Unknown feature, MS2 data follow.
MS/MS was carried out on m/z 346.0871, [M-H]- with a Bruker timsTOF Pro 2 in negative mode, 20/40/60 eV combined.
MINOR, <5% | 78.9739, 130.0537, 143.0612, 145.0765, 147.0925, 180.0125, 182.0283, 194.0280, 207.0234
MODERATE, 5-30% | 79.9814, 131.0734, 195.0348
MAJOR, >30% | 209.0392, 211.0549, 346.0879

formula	C16H17N3O4S
smiles	NS(=O)(=O)c1ccc2c(c1)N(Cc1ccccc1[N+](=O)[O-])CCC2
